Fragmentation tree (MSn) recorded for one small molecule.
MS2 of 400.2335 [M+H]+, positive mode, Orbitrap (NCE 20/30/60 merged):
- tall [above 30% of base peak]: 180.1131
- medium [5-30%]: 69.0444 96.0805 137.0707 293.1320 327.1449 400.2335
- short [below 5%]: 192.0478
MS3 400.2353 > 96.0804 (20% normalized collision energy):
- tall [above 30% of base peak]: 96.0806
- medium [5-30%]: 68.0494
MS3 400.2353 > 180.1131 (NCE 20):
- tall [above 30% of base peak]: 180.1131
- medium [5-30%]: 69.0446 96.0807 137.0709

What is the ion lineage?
C21H30N5O3+ -(C15H20N4O3)-> C6H10N+
C21H30N5O3+ -(C12H16N2O2)-> C9H14N3O+
FORMULA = C21H29N5O3
SMILES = Cc1noc(C2CCN(CC(=O)Nc3ccccc3C(=O)NCC(C)C)CC2)n1
